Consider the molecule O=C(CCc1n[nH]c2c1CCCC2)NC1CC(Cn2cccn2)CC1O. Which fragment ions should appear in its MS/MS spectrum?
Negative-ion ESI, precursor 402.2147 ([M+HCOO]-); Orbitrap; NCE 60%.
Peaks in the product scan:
41.9981   53
44.9977   539
67.0296   1000
83.0497   23
121.0766   95
147.0922   170
149.1078   49
174.1030   425
175.0871   408
177.1026   24
192.1136   165
268.1450   21
